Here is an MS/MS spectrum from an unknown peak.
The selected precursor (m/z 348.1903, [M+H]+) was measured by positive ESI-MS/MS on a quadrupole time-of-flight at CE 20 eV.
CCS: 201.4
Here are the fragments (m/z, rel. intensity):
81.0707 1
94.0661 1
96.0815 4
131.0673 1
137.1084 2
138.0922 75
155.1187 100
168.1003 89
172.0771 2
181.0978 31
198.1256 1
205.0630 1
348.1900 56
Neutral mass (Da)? 347.1821. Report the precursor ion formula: C16H25F3N3O2+. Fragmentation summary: 181.0978 C9H13N2O2+; 168.1003 C7H13F3N+; 155.1187 C8H15N2O+; 96.0815 C6H10N+. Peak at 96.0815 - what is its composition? C6H10N+. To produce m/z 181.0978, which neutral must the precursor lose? C7H12F3N. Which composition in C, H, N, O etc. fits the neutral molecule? C16H24F3N3O2. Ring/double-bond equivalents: 5. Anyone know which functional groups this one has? urea, trifluoromethyl. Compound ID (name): 3-[1-(3,5-dimethyl-1,2-oxazol-4-yl)propan-2-yl]-1-[4-(trifluoromethyl)cyclohexyl]urea. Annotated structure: Cc1noc(C)c1CC(C)NC(=O)NC1CCC(C(F)(F)F)CC1.
